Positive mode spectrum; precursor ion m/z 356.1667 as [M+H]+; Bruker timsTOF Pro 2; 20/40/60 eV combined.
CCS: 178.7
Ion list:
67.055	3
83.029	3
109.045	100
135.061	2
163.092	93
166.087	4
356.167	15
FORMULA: C21H22FNO3
NAME: N-[(2,3-dihydro-1,4-benzodioxin-2-yl)methyl]-1-(3-fluorophenyl)cyclopentane-1-carboxamide
SMILES: O=C(NCC1COc2ccccc2O1)C1(c2cccc(F)c2)CCCC1
